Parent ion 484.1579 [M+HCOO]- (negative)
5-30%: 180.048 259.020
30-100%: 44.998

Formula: C20H29N3O4S2
Fragments: 259.020 C9H11N2O3S2-
Rdbe: 8
Name: N-CYCLOPENTYL-1-{[4-(PYRROLIDINE-1-CARBONYL)THIOPHEN-2-YL]SULFONYL}PIPERIDINE-4-CARBOXAMIDE
Smiles: S(=O)(=O)(c1cc(C(=O)N2CCCC2)cs1)N1CCC(C(=O)NC2CCCC2)CC1
Instrument: Orbitrap ID-X
Collision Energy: NCE 60%
